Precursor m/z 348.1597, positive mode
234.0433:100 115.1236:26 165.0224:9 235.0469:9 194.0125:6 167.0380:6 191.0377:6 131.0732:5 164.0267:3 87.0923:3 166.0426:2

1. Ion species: [M+H]+
2. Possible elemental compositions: C16H27Cl2N3O (-2.0 ppm), C17H22ClN5O (+3.3 ppm), C14H26ClN5OS (-6.4 ppm); 59 CHNOPSFCl formulas within 10 ppm
3. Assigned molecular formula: C17H22ClN5O
4. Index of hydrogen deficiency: 9
5. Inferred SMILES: Cc1cc(NC(=O)N2CCCN(C)CC2)nn1-c1ccc(Cl)cc1
6. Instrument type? Bruker timsTOF Pro 2
7. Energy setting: 40 eV
8. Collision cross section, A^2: 178.5
